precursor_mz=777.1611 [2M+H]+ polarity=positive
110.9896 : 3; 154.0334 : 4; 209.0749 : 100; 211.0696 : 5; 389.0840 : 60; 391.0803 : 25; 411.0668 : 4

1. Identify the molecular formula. C18H17ClN4O2S
2. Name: 1-{[5-(2-chlorophenyl)-1,3,4-oxadiazol-2-yl]methyl}-4-(thiophene-2-carbonyl)piperazine
3. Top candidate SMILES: O=C(c1cccs1)N1CCN(Cc2nnc(-c3ccccc3Cl)o2)CC1
4. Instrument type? Bruker timsTOF Pro 2
5. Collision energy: stepped 20/40/60 eV
6. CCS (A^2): 264.7
